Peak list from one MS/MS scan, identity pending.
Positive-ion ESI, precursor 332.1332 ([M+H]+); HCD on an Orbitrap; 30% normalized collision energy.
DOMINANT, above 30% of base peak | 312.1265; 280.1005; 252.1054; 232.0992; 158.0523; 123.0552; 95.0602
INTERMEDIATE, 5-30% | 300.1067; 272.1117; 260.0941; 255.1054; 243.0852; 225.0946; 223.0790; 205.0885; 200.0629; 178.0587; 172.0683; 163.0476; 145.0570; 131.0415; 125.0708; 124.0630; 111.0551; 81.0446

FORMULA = C13H16F3N5O2
GROUPS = amide; methoxy; pyrazole; trifluoromethyl
SMILES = COC(C(=O)NCc1cc(C(F)(F)F)nn1C)c1cnn(C)c1
